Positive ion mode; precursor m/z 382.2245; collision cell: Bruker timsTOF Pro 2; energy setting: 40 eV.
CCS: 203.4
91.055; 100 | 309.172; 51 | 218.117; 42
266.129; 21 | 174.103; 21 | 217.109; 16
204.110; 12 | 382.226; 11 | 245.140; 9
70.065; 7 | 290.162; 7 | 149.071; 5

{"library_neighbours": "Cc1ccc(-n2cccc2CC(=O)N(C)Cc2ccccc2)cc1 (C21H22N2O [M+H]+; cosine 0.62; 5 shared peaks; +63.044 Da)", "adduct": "[M+H]+", "neutral_mass": "381.2165", "candidate_formulas": "C18H28FN5O3 (-1.0 ppm), C21H27N5O2 (+2.0 ppm), C14H32FN7S2 (+7.2 ppm); 36 CHNOPSFCl formulas within 10 ppm", "formula": "C21H27N5O2", "precursor_ion": "C21H28N5O2+", "diagnostic_ions": "91.055 = benzyl/tropylium", "smiles": "CN(C)C(=O)CN1CCN(c2ccnc(C(=O)NCc3ccccc3)c2)CC1"}
